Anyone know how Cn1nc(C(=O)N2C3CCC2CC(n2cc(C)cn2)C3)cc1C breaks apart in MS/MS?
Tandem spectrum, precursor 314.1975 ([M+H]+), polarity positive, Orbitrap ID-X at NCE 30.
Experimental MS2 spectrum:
Low abundance [0-5%]	110.0963 [C7H12N+], 123.0917 [C7H11N2+], 187.0980, 205.1087
Less abundant [5-30%]	140.0819 [C6H10N3O+], 314.1978 [C17H24N5O+]
Abundant [30-100%]	123.0552 [C6H7N2O+], 141.0659, 232.1447 [C13H18N3O+]
